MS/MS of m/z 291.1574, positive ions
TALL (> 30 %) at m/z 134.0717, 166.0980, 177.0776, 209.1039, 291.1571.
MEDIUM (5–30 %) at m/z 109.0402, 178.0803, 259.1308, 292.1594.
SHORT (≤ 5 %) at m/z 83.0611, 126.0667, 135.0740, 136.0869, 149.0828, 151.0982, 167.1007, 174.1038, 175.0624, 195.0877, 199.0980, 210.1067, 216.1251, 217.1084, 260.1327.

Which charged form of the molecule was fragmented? [M+H]+
State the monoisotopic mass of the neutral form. 290.1491
Assigned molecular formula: C13H18N6O2
Key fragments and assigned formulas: 259.1308 C12H15N6O+, 166.0980 C8H12N3O+, 134.0717 C7H8N3+, 109.0402 C5H5N2O+, 83.0611 C4H7N2+
Inferred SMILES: COCc1nc2n(n1)CCCC2Nc1nc(C2CC2)no1
Instrument: Bruker timsTOF Pro 2
CE: 20 eV
CCS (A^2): 165.3
